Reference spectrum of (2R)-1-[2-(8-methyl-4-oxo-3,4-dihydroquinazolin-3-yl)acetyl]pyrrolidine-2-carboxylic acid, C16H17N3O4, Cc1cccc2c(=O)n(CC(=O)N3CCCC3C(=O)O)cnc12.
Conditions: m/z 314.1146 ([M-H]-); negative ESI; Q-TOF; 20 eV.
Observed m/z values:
159.056	100
270.124	83
314.115	81
224.083	18
173.072	13
114.057	12
252.114	10
268.109	9
242.130	6
226.135	6
240.077	3
CCS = 178.7
